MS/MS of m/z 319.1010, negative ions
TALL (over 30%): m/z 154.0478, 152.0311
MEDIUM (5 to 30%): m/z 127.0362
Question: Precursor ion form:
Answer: [M-H]-
Question: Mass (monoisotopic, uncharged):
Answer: 320.1085
Question: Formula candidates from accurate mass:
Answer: C17H20O4S (+0.1 ppm), C15H14F2N4O2 (-0.6 ppm), C10H23ClFN2O4P (+4.6 ppm), C14H22Cl2N2O2 (+7.6 ppm); 61 CHNOPSFCl formulas within 10 ppm
Question: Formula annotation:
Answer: C15H14F2N4O2
Question: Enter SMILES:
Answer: Cc1cc(NC(=O)C(=O)N2CCc3c(F)cc(F)cc32)nn1C
Question: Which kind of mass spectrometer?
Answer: Bruker timsTOF Pro 2
Question: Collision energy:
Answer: 40 eV
Question: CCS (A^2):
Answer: 178.8
